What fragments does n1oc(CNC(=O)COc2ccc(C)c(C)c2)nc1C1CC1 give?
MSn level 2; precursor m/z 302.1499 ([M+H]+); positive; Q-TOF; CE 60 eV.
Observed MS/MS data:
(77.0393 65)
(79.0548 52)
(91.0546 25)
(103.0546 42)
(105.0704 100)
(107.0494 10)
(107.0861 7)
(115.0540 3)
(121.0657 2)
(135.0813 4)
